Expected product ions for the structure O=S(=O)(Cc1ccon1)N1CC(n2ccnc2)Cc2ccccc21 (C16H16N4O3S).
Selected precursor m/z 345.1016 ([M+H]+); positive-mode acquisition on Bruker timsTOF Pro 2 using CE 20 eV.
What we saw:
130.0655 | 22
131.0732 | 23
144.0811 | 4
169.0764 | 11
170.0840 | 12
185.1073 | 3
199.1109 | 27
213.1027 | 14
277.0647 | 6
345.1024 | 100
